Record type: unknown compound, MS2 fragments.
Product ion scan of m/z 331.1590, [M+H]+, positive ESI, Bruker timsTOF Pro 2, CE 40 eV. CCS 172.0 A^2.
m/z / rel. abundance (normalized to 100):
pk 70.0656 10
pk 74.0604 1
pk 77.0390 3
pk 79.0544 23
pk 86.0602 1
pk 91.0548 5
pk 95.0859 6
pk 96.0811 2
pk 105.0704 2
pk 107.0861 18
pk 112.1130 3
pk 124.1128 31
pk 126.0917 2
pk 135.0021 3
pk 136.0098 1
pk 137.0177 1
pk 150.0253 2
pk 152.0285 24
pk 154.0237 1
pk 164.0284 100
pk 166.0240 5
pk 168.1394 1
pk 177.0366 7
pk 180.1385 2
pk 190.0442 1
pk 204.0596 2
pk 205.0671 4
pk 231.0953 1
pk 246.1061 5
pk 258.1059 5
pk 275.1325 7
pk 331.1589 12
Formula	C17H22N4OS
Smiles	CCC(=O)N1CCCC1C1CCCN1c1ncnc2ccsc12
